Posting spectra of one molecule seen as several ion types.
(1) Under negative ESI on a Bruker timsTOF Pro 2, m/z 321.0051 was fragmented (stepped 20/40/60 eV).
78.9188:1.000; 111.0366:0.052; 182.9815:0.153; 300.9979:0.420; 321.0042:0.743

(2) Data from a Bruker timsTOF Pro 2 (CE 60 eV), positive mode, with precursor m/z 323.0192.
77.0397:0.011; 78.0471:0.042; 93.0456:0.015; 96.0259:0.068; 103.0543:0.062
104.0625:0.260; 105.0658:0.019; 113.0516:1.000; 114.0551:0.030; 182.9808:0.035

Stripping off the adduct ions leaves 322.0124 from 321.0051 as [M-H]-, 322.0119 from 323.0192 as [M+H]+.
FORMULA: C14H12BrFN2O
FRAGMENTS: from the [M-H]- precursor, 300.9979 C14H10BrN2O-; 182.9815 C8H8Br-; 111.0366 C5H4FN2-; 78.9188 Br-
SMILES: CC(C(=O)Nc1ccncc1F)c1ccc(Br)cc1
